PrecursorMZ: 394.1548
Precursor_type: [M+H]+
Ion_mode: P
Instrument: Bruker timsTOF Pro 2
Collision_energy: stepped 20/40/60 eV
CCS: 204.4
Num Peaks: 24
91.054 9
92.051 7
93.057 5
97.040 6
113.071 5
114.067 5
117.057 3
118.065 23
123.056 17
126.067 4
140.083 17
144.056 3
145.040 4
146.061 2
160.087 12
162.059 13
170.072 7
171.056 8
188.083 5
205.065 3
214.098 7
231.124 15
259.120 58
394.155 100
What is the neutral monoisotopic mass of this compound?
393.1471
Which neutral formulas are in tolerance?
C17H23N5O4S (+1.1 ppm), C10H17F6N9O (+3.8 ppm), C23H24NO3P (-4.7 ppm); 118 CHNOPSFCl formulas within 10 ppm
What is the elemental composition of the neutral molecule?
C17H23N5O4S
Q: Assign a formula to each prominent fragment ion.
259.120 C13H15N4O2+, 231.124 C12H15N4O+, 171.056 C10H7N2O+, 162.059 C6H12NO2S+, 160.087 C9H10N3+, 140.083 C6H10N3O+, 123.056 C6H7N2O+, 118.065 C8H8N+
Functional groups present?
amide, lactam, sulfone, tertiary amine, benzene ring
Structure, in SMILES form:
CC1N=C(C(=O)NCCN2CCS(=O)(=O)CC2)NN(c2ccccc2)C1=O
